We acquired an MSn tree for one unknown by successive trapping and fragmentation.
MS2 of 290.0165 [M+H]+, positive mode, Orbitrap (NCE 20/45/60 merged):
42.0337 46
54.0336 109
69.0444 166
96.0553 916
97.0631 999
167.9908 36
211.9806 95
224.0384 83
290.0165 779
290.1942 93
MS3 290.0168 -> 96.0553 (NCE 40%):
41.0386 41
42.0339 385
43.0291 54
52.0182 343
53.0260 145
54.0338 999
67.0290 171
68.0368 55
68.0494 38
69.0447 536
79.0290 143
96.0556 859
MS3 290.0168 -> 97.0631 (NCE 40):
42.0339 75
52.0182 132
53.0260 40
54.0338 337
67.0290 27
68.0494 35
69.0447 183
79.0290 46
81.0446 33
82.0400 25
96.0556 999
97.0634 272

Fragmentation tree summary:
C10H10ClFN3O2S+ -(C6H4ClFO2S)-> C4H6N3+
C10H10ClFN3O2S+ -(C6H3ClFO2S)-> C4H7N3+
{"formula": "C10H9ClFN3O2S", "smiles": "Cn1ccc(NS(=O)(=O)c2cccc(Cl)c2F)n1"}
